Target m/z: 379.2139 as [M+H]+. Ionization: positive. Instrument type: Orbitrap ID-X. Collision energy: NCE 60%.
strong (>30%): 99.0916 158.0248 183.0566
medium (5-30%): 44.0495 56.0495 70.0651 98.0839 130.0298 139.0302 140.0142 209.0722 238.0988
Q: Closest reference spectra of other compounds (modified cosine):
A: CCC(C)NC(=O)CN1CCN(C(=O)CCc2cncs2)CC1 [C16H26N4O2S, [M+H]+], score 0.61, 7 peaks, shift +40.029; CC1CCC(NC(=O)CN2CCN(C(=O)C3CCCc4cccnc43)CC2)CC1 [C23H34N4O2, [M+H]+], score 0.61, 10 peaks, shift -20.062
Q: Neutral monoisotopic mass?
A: 378.2067
Q: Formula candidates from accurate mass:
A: C19H27FN4O3 (-0.3 ppm), C11H29ClF2N8O2 (-1.0 ppm), C14H28ClFN8O (+2.0 ppm), C19H30ClF3N2 (+4.4 ppm); 26 CHNOPSFCl formulas within 5 ppm
Q: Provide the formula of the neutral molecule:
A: C19H27FN4O3
Q: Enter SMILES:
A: c1[nH]c(=O)c(C(=O)N2CCN(CC(=O)NC3CCC(C)CC3)CC2)cc1F
